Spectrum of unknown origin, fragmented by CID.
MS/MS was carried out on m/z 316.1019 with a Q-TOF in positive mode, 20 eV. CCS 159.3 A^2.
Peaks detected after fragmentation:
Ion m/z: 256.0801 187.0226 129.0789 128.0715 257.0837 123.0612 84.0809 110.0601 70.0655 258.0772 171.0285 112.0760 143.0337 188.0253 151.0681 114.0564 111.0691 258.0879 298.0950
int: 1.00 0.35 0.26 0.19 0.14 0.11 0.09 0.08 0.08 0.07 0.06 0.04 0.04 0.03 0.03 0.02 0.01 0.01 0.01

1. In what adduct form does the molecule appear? [M+H]+
2. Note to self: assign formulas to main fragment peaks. 256.0801 C12H15FNO2S+, 187.0226 C8H8FO2S+, 129.0789 C6H11NO2+
3. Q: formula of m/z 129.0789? C6H11NO2+
4. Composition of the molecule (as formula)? C14H18FNO4S
5. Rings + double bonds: 6
6. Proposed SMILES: Cc1cc(F)cc(C)c1S(=O)(=O)N(CCC(=O)O)C1CC1
